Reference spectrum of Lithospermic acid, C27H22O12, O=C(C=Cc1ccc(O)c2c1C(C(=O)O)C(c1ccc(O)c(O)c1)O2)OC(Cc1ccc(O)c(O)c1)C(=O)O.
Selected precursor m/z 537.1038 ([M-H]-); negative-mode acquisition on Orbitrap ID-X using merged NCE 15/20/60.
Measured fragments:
**moderate** 493.112 [C26H21O10-], 186.032 [C11H6O3-], 159.045 [C10H7O2-], 135.045 [C8H7O2-], 72.993 [C2HO3-]
**major** 295.060 [C17H11O5-], 185.024 [C11H5O3-], 109.029 [C6H5O2-]
